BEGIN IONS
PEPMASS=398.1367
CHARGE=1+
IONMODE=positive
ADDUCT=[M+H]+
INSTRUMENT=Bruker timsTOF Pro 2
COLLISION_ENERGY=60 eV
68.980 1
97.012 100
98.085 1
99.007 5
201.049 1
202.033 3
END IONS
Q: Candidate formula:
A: C21H23N3OS2
Q: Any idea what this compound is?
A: 1-(2-benzyl-1,3-thiazole-4-carbonyl)-4-[(thiophen-2-yl)methyl]-1,4-diazepane
Q: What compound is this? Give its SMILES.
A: C1CCN(C(=O)c2csc(Cc3ccccc3)n2)CCN1Cc1cccs1
